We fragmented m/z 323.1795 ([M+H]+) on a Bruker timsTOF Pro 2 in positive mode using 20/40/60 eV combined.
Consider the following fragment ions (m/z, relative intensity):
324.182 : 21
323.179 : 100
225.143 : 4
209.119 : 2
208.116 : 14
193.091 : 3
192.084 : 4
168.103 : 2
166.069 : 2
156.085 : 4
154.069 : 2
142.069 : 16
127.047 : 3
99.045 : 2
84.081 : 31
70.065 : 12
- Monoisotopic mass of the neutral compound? 322.1715
- Assign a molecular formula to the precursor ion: C17H27N2O2S+
- Which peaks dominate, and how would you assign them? 208.116 C12H18NS+, 192.084 C11H14NS+, 142.069 C7H12NS+, 84.081 C5H10N+, 70.065 C4H8N+
- How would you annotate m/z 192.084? C11H14NS+
- For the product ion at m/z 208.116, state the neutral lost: C5H9NO2
- Motif-indicating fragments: 84.081 = tetrahydropyridinium (piperidine type)
- Elemental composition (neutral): C17H26N2O2S
- rdbe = 6
- List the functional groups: amide, piperidine, thiazole
- Top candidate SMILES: C(=O)(C1CCOC1)N1CCCCC1c1nc(C(C)(C)C)cs1
